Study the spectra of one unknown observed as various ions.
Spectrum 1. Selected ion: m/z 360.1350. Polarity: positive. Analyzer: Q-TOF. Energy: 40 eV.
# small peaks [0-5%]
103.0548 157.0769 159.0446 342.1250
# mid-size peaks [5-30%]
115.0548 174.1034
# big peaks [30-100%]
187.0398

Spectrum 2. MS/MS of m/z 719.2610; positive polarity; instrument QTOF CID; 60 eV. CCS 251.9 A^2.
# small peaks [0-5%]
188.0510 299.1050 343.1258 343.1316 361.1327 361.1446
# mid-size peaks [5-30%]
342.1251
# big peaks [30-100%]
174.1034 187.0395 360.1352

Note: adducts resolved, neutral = 359.1277 from 360.1350 as [M+H]+, 359.1269 from 719.2610 as [2M+H]+.
1. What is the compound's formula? C21H17N3O3
2. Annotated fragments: from the [2M+H]+ precursor, 360.1352 C21H18N3O3+, 342.1251 C21H16N3O2+, 187.0395 C11H7O3+, 174.1034 C10H12N3+
3. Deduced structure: Cc1ccc(-c2ncc[nH]2)cc1NC(=O)c1c(C)c2ccccc2oc1=O
